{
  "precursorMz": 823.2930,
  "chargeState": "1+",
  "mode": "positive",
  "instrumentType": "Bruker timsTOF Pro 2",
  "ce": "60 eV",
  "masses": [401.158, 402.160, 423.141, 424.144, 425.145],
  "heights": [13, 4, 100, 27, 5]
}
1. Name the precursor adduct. [2M+Na]+
2. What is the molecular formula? C21H19F3N4O
3. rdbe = 13
